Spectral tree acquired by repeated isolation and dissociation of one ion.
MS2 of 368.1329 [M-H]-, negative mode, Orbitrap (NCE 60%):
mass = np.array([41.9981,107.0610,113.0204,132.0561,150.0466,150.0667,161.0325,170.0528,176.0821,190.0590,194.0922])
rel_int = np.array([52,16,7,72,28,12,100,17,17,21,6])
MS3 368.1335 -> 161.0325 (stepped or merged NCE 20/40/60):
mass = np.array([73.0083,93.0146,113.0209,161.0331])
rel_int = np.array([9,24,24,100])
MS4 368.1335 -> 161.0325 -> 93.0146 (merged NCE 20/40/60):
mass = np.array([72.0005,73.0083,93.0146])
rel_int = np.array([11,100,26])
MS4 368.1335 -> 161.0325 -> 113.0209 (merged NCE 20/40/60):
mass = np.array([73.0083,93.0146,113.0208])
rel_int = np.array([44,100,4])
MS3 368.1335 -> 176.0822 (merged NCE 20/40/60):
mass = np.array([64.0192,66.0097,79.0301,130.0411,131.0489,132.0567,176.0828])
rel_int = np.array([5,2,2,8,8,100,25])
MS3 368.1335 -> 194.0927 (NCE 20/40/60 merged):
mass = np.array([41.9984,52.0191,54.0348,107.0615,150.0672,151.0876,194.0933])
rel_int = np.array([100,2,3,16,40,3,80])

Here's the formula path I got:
C16H17F3N5O2- -(C10H13N3O2)-> C6H4F3N2- -(FHN2)-> C6H3F2-
C16H17F3N5O2- -(C7H7F3N2O)-> C9H10N3O-
C16H17F3N5O2- -(C7H5F3N2)-> C9H12N3O2-
Q: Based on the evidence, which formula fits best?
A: C16H18F3N5O2
Q: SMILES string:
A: CC1Cc2c(C(=O)N3CCc4[nH]nc(C(F)(F)F)c4C3)n[nH]c2C(C)O1
